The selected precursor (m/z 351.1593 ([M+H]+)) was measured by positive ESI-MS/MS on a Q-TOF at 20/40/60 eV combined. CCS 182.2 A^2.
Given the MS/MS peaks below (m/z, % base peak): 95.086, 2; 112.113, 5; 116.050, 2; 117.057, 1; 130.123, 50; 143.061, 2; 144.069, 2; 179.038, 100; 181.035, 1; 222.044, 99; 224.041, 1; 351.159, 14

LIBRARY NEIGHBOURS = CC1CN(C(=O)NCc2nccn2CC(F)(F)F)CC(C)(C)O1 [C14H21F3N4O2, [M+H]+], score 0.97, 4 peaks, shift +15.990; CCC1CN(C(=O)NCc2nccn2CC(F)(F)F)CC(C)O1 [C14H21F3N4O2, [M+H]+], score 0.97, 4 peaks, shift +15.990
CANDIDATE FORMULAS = C13H24FN4O4P (+0.3 ppm), C12H26ClF3N4S (+0.4 ppm), C17H23ClN4O2 (+3.1 ppm), C17H31ClOS2 (+4.4 ppm), C13H21F3N6S (+5.6 ppm); 66 CHNOPSFCl formulas within 10 ppm
FORMULA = C17H23ClN4O2
FRAGMENTS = 222.044 C10H9ClN3O+, 179.038 C9H8ClN2+, 130.123 C7H16NO+, 112.113 C7H14N+
NAME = N-[(7-chloro-1-methyl-1H-1,3-benzodiazol-2-yl)methyl]-3-(hydroxymethyl)-3-methylpiperidine-1-carboxamide
SMILES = Cn1c(CNC(=O)N2CCCC(C)(CO)C2)nc2cccc(Cl)c21
